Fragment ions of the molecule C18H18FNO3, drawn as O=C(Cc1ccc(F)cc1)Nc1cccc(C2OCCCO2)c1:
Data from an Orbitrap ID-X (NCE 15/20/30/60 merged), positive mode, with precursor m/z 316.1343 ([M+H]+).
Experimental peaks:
94.0652 / 66; 95.0493 / 3; 109.0450 / 53; 122.0598 / 2; 214.1024 / 4; 222.0911 / 3; 230.0975 / 3; 242.0973 / 40; 258.0922 / 100; 260.1078 / 7; 316.1335 / 8.
